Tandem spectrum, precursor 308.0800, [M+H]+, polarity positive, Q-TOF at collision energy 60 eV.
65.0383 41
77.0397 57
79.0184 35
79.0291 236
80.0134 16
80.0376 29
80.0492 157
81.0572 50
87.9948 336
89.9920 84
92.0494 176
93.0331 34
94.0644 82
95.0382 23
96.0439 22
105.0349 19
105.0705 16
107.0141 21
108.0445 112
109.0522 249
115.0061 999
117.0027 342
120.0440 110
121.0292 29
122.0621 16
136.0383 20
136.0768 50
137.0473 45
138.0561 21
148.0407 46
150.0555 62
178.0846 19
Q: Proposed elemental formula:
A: C14H14ClN3O3
Q: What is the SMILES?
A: O=C(Cn1cc(Cl)cn1)Nc1ccc2c(c1)OCCCO2
